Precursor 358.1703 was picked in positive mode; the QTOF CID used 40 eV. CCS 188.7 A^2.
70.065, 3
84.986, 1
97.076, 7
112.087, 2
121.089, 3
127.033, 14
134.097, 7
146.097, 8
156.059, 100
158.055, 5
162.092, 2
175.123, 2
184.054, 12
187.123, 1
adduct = [M+H]+
candidate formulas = C10H25ClFN9S (+1.1 ppm), C18H23N5OS (+1.9 ppm), C14H23N5O6 (-5.1 ppm), C22H25ClFN (-8.2 ppm), C17H22F3N3O2 (-9.5 ppm); 52 CHNOPSFCl formulas within 10 ppm
formula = C18H23N5OS
rdbe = 10
smiles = CCCc1nnc(SCC(=O)N(CCC#N)c2cc(C)cc(C)c2)[nH]1
name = N-(2-cyanoethyl)-N-(3,5-dimethylphenyl)-2-[(5-propyl-4H-1,2,4-triazol-3-yl)sulfanyl]acetamide
